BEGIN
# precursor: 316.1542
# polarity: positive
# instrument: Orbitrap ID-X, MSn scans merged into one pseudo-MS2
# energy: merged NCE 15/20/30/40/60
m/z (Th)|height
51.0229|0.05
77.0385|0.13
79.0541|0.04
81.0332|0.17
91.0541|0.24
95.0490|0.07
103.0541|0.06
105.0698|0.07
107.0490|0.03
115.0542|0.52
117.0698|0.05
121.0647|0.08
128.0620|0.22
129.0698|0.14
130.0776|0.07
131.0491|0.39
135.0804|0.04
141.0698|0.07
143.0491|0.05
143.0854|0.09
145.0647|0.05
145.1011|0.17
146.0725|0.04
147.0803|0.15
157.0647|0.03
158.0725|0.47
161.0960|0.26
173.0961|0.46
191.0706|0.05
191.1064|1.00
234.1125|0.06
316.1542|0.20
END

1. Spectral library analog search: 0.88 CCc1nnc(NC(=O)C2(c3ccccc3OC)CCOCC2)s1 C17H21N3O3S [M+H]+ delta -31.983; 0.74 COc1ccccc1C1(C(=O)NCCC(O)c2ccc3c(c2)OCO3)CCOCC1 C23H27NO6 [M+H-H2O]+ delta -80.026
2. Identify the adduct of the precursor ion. [M+H]+
3. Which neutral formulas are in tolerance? C16H23F2NOS (+0.3 ppm), C18H21NO4 (-0.4 ppm), C13H22ClN5O2 (+2.3 ppm), C11H21N7O2S (-2.6 ppm); 18 CHNOPSFCl formulas within 5 ppm
4. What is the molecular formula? C18H21NO4
5. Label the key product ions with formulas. 191.1064 C12H15O2+; 173.0961 C12H13O+; 161.0960 C11H13O+; 158.0725 C11H10O+; 131.0491 C9H7O+; 128.0620 C10H8+; 115.0542 C9H7+; 91.0541 C7H7+
6. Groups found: amide, methoxy, benzene ring, furan
7. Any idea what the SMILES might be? COc1ccccc1C1(C(=O)NCc2ccco2)CCOCC1
